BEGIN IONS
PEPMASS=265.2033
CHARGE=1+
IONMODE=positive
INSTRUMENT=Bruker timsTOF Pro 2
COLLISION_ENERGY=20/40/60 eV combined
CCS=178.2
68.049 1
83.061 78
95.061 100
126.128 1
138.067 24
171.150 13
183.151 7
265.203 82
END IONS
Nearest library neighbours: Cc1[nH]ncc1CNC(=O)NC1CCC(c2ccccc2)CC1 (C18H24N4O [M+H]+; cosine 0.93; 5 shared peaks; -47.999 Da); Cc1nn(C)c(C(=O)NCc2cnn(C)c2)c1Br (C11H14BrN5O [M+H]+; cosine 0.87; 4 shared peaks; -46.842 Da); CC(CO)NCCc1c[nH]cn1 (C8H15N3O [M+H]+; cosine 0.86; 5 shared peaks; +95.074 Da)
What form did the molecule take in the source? [M+H]+
What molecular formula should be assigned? C14H24N4O
Q: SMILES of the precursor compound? Cc1n[nH]cc1CNC(=O)NCC1CCC(C)CC1
